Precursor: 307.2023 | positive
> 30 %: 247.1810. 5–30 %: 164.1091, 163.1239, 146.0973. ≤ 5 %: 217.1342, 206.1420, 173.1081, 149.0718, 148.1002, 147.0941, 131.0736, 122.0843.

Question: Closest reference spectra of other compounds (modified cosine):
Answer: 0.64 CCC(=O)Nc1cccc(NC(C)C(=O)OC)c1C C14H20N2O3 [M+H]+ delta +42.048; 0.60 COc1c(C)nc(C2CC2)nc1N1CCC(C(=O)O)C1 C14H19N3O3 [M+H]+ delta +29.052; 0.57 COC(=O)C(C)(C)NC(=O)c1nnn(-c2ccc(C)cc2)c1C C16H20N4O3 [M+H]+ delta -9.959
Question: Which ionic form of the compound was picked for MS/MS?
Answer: [M+H]+
Question: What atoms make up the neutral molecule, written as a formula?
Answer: C17H26N2O3
Question: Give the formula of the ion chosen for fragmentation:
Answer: C17H27N2O3+
Question: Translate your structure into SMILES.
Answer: CCC(Nc1ccc(C)c(NC(=O)C(C)(C)C)c1)C(=O)OC
Question: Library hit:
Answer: methyl 2-{[3-(2,2-dimethylpropanamido)-4-methylphenyl]amino}butanoate
Question: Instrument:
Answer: Bruker timsTOF Pro 2
Question: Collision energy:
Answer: 40 eV
Question: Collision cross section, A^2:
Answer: 180.8
